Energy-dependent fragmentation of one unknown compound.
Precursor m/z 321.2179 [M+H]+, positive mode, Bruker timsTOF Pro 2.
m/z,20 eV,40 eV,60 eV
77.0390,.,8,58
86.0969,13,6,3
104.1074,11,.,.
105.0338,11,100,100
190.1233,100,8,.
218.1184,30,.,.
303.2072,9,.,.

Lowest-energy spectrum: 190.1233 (C12H16NO+) on top. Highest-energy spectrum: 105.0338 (C7H5O+) on top.
FRAGMENTS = 218.1184 C13H16NO2+, 190.1233 C12H16NO+, 105.0338 C7H5O+, 104.1074 C5H14NO+, 86.0969 C5H12N+, 77.0390 C6H5+
FORMULA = C18H28N2O3
SMILES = CCC(C)C(NC(=O)c1ccccc1)C(=O)NCC(C)(O)CC
